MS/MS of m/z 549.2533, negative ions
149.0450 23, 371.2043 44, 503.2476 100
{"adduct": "[M+HCOO]-", "formula": "C24H40O11", "precursor_ion": "C25H41O13-", "fragments": "503.2476 C24H39O11-; 371.2043 C19H31O7-; 149.0450 C5H9O5-", "np_class": "Terpenoids > Apocarotenoids", "name": "2-Cyclohexen-1-one, 3,5,5-trimethyl-4-(3-((6-O-beta-D-xylopyranosyl-beta-D-glucopyranosyl)oxy)butyl)-", "smiles": "CC1=CC(=O)CC(C)(C)C1CCC(C)OC1OC(COC2OCC(O)C(O)C2O)C(O)C(O)C1O", "main_genus": "Salacia", "instrument": "Orbitrap ID-X", "collision_energy": "20% (normalized)"}
